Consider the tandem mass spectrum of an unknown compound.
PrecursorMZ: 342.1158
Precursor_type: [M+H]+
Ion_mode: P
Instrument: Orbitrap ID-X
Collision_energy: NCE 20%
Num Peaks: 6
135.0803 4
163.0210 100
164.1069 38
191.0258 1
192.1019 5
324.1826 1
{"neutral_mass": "341.1086", "precursor_ion": "C19H20NO3S+", "fragments": "192.1019 C11H14NO2+, 164.1069 C10H14NO+, 163.0210 C9H7OS+, 135.0803 C9H11O+", "formula": "C19H19NO3S", "rdbe": "11", "groups": "amide, benzene ring, furan, thiophene", "smiles": "CCOc1ccc(CC(=O)NCc2cc(-c3ccco3)cs2)cc1"}
